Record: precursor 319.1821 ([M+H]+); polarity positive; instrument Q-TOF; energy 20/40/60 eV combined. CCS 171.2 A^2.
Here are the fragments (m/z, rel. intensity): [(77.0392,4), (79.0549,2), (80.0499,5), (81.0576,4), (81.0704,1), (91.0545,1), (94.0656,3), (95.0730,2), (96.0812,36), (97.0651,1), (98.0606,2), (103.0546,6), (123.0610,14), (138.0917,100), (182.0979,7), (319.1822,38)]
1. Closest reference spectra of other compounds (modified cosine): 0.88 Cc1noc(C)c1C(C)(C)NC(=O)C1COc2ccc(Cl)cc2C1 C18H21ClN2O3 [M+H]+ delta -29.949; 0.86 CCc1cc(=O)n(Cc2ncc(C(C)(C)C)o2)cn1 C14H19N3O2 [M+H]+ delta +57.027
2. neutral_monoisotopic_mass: 318.1744
3. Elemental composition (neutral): C18H23FN2O2
4. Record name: N-[2-(3,5-dimethyl-1,2-oxazol-4-yl)propan-2-yl]-3-(4-fluorophenyl)butanamide
5. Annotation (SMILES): Cc1noc(C)c1C(C)(C)NC(=O)CC(C)c1ccc(F)cc1
